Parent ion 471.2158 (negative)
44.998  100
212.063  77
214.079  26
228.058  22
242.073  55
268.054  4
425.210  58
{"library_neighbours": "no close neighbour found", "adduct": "[M+HCOO]-", "neutral_mass": "426.2180", "formula": "C22H27FN6O2", "fragments": "425.210 C22H26FN6O2-; 214.079 C12H9FN3-; 212.063 C12H7FN3-", "smiles": "N1(CC)CCN(CCNC(=O)Cn2c(=O)n(-c3ccc(F)cc3)c3ncccc32)CC1", "name": "N-[2-(4-ETHYLPIPERAZIN-1-YL)ETHYL]-2-[3-(4-FLUOROPHENYL)-2-OXO-1H,2H,3H-IMIDAZO[4,5-B]PYRIDIN-1-YL]ACETAMIDE", "instrument": "Orbitrap ID-X", "collision_energy": "stepped or merged NCE 15/20/60"}
